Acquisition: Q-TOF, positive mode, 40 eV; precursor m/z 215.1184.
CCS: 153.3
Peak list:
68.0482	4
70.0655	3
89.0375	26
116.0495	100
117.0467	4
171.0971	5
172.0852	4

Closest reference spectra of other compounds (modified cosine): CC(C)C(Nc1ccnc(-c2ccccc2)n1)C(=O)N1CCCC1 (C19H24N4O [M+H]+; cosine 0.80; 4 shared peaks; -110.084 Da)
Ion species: [M+H-CH3OH]+
So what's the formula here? C14H18N2O2
Compound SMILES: COC1CC(CO)N(Cc2ccc(C#N)cc2)C1
